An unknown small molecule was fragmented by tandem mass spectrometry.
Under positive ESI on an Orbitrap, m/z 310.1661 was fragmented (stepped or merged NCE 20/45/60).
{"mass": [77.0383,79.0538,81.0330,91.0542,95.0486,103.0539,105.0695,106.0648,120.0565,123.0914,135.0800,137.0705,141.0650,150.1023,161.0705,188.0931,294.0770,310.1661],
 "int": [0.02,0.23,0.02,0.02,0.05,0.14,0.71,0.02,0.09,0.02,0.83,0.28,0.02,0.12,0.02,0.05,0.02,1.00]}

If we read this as [M+H]+, the neutral should be 310.1661 - 1.0073 = 309.1588 Da.
5 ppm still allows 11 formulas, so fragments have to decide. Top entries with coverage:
C17H19N5O -0.4 ppm, 99%
C17H27NS2 +1.1 ppm, 43%
C16H23NO5 +3.9 ppm, 80%
C14H20FN5O2 -4.1 ppm, 99%
Equal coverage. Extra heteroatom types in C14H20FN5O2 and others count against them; C17H19N5O stands (-0.4 ppm, RDBE 11).
My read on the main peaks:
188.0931 C9H10N5+, loss of C8H10O
135.0800 C9H11O+, loss of C8H9N5
105.0695 C8H9+, loss of C9H11N5O
103.0539 C8H7+, loss of C9H13N5O
95.0486 C6H7O+, loss of C11H13N5
79.0538 C6H7+, loss of C11H13N5O
Cleaved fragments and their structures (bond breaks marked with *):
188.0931 *CNc1cc(-n2cc(C)cn2)ncn1
135.0800 *CCc1ccccc1OC
105.0695 *CCc1ccccc1*
103.0539 *CCc1ccccc1*
It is N-[2-(2-methoxyphenyl)ethyl]-6-(4-methyl-1H-pyrazol-1-yl)pyrimidin-4-amine, C17H19N5O; SMILES string COc1ccccc1CCNc1cc(-n2cc(C)cn2)ncn1.
